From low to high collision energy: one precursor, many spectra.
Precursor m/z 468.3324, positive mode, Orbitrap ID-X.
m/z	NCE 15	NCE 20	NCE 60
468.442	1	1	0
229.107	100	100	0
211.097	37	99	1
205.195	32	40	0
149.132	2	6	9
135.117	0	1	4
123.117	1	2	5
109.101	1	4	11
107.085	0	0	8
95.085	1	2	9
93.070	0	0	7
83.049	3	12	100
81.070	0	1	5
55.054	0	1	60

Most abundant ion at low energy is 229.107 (C11H17O5+); at high energy it is 83.049 (C5H7O+).
{"adduct": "[M+NH4]+", "fragments": "229.107 C11H17O5+, 211.097 C11H15O4+, 205.195 C15H25+, 109.101 C8H13+, 83.049 C5H7O+, 55.054 C4H7+", "formula": "C26H42O6", "class": "Sesquiterpenoids", "smiles": "C1C2C(=C)CCCC2(C)CCC1C(C)(C)OC1OC(C)C(O)C(O)C1OC(=O)C(C)=CC"}
